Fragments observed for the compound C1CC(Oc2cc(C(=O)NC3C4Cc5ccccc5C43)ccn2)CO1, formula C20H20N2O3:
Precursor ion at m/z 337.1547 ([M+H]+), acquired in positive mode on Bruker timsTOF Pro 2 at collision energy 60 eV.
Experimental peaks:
big peaks: 95.037 [C5H5NO+],128.062 [C10H8+],129.070 [C10H9+],121.040 [C6H5N2O+],139.050 [C6H7N2O2+],127.055 [C10H7+]
mid-size peaks: 78.035 [C5H4N+],144.081 [C10H10N+],77.027 [C5H3N+],94.029 [C5H4NO+],93.045 [C5H5N2+],122.024 [C6H4NO2+]
CCS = 189.3
